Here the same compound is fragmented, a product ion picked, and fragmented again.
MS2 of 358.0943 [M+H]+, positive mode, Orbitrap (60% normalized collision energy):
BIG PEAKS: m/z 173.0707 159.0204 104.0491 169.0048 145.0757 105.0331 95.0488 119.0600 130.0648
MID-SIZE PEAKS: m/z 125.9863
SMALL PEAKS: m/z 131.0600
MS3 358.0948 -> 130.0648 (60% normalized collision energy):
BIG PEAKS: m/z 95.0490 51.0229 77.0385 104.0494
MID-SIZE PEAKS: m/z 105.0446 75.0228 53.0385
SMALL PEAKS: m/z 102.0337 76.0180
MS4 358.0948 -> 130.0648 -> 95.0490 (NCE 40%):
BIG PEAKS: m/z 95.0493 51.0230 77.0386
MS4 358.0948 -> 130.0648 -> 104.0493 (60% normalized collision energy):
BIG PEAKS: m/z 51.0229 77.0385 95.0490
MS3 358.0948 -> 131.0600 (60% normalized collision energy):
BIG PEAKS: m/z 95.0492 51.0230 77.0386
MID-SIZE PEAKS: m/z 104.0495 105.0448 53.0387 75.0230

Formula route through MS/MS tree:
C18H17ClN3O3+ -(C9H9ClN2O3)-> C9H8N+ -(C2H2)-> C7H6N+
C18H17ClN3O3+ -(C10H10ClNO3)-> C8H7N2+
- Composition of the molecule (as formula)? C18H16ClN3O3
- Structure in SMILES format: COc1cc(Cl)cc(C(=O)NCCc2nnc(-c3ccccc3)o2)c1
